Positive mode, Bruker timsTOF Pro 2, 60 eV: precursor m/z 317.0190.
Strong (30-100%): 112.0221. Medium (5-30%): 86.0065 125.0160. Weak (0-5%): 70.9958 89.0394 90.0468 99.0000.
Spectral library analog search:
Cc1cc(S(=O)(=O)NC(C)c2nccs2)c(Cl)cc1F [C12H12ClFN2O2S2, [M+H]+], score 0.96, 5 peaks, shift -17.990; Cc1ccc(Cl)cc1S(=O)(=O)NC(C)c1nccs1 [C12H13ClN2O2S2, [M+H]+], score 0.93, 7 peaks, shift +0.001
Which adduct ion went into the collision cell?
[M+H]+
Formula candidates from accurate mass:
C9H8N4O7S (+1.1 ppm), C12H13ClN2O2S2 (+3.2 ppm), C15H9O6P (-6.2 ppm); 99 CHNOPSFCl formulas within 10 ppm
Give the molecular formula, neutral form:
C12H13ClN2O2S2
Which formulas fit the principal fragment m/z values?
125.0160 C7H6Cl+, 112.0221 C5H6NS+, 89.0394 C7H5+, 86.0065 C3H4NS+
Which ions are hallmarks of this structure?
125.0160 = chlorobenzyl
Tentative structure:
Cc1ccc(Cl)c(S(=O)(=O)NC(C)c2nccs2)c1
